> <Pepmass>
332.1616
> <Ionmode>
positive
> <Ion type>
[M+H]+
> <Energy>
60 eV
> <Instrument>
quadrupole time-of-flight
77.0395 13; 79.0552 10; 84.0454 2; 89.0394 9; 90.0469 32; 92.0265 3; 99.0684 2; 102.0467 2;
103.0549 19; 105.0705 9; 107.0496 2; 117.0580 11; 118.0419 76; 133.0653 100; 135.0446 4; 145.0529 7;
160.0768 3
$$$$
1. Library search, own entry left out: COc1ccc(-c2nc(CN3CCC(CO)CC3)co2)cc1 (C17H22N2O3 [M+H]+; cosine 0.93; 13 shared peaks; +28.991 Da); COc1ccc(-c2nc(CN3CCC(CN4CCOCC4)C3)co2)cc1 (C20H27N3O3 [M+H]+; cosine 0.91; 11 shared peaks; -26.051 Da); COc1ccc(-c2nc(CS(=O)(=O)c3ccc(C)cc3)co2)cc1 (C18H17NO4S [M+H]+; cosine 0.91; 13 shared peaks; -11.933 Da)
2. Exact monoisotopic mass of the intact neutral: 331.1532
3. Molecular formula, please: C17H21N3O4
4. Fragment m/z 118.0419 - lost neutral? C11H18O4
5. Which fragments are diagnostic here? 77.0395 = phenyl
6. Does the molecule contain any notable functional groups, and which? amide, methoxy, tertiary amine, benzene ring, morpholine
7. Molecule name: (2R,3S)-4-{[2-(4-methoxyphenyl)-1,3-oxazol-4-yl]methyl}-2-methylmorpholine-3-carboxamide
8. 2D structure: C1COC(C)C(C(N)=O)N1Cc1coc(-c2ccc(OC)cc2)n1
